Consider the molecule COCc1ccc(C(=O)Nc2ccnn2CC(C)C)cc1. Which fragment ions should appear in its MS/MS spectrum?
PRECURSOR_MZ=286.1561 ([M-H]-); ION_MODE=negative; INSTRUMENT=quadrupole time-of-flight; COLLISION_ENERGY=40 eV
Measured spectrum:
| m/z | rel. int. | ion |
|---|---|---|
| 286.157 | 72 | C16H20N3O2- |
| 255.139 | 100 | C15H17N3O- |
| 242.094 | 67 | C13H12N3O2- |
| 230.094 | 42 | C12H12N3O2- |
| 228.078 | 24 | C12H10N3O2- |
| 121.066 | 31 | C8H9O- |
| 108.021 | 73 | C4H2N3O- |
| 94.041 | 24 | C4H4N3- |
Collision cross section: 174.9
